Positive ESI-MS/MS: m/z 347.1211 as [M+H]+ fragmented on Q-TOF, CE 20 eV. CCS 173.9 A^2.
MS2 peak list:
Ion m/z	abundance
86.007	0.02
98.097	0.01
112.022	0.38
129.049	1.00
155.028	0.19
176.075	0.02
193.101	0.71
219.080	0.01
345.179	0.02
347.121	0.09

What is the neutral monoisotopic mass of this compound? 346.1133. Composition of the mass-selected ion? C13H23N4O3S2+. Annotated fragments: 193.101 C7H17N2O2S+, 155.028 C6H7N2OS+, 129.049 C5H9N2S+, 112.022 C5H6NS+. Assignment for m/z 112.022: C5H6NS+. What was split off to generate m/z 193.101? C6H6N2OS. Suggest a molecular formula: C13H22N4O3S2. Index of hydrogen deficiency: 5. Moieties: sulfonamide, urea, thiazole. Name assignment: 1-(2-methanesulfonamidocyclohexyl)-3-[1-(1,3-thiazol-2-yl)ethyl]urea. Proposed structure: c1cnc(C(C)NC(=O)NC2CCCCC2NS(C)(=O)=O)s1.
